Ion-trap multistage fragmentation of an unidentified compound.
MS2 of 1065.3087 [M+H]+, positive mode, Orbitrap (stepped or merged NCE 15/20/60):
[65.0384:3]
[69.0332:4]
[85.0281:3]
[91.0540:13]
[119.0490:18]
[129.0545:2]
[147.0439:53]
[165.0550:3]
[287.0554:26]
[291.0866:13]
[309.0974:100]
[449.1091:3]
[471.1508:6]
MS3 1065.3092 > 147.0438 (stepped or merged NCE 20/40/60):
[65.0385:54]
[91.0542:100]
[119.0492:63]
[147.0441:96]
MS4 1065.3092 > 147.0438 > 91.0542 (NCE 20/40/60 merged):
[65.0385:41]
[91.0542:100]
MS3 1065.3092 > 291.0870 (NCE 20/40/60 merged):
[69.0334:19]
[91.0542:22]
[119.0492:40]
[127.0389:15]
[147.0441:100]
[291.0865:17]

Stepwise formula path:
C48H57O27+ -(C39H50O25)-> C9H7O2+ -(C2O2)-> C7H7+
{"formula": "C48H56O27", "np_class": "Shikimates and Phenylpropanoids; Flavonoids", "smiles": "OCC1OC(Oc2cc(O)c3c(=O)c(OC4OC(CO)C(O)C(O)C4OC4OC(C)C(O)C(O)C4O)c(-c4ccc(O)cc4)oc3c2)C(OC(=O)C=Cc2ccc(O)cc2)C(OC2OC(CO)C(O)C(O)C2O)C1O", "reported_from": "Allium ursinum"}
